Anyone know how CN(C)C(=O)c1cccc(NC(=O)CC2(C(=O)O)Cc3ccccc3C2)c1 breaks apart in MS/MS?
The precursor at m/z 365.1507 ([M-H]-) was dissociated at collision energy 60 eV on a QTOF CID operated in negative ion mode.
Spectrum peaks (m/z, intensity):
M/Z	rel. int.	ion
91.0424	11	C6H5N-
92.0502	15	C6H6N-
105.0581	14	C7H7N-
135.0925	21	C8H11N2-
157.0654	11	C11H9O-
161.0722	8	C9H9N2O-
163.0876	100	C9H11N2O-
183.0447	11	C12H7O2-
